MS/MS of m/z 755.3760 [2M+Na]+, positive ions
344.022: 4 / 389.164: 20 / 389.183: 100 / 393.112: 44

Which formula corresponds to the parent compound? C22H26N2O3. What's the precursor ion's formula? C44H52N4NaO6+. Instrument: Bruker timsTOF Pro 2. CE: 20/40/60 eV combined. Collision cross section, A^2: 272.7.
